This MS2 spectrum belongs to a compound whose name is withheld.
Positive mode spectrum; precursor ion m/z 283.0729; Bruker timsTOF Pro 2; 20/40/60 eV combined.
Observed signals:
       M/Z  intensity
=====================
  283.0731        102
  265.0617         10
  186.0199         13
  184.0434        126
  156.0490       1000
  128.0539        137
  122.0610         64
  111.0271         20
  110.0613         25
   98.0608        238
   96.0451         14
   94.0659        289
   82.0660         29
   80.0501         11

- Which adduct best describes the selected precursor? [M+H]+
- Predicted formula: C10H13F3N2O2S
- Please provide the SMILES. CC12CCC(=O)N1C(C(=O)NCC(F)(F)F)CS2
- What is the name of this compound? 7a-methyl-5-oxo-N-(2,2,2-trifluoroethyl)-hexahydropyrrolo[2,1-b][1,3]thiazole-3-carboxamide
